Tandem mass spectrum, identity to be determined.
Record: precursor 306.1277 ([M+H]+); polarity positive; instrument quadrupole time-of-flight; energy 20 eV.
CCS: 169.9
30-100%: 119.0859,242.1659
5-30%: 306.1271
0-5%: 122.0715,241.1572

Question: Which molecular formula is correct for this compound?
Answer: C15H19N3O2S
Question: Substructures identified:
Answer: sulfone; benzene ring
Question: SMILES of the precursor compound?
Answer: S(=O)(=O)(Cc1ccc(C)c(C)c1)Cc1nc(C2CC2)n[nH]1
